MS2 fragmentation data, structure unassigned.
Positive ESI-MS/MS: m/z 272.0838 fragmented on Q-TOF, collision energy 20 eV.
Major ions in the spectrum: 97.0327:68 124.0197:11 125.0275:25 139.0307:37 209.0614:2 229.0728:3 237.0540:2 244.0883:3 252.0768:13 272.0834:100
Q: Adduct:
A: [M+H]+
Q: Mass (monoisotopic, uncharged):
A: 271.0757
Q: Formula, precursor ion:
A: C14H11FN3O2+
Q: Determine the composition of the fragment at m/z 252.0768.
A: C14H10N3O2+
Q: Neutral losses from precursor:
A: FH (hydrogen fluoride) to 252.0768, CO (carbon monoxide) to 244.0883
Q: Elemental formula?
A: C14H10FN3O2
Q: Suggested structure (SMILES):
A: COc1cccc(-c2noc(-c3ccncc3F)n2)c1
Q: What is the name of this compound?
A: 3-fluoro-4-[3-(3-methoxyphenyl)-1,2,4-oxadiazol-5-yl]pyridine
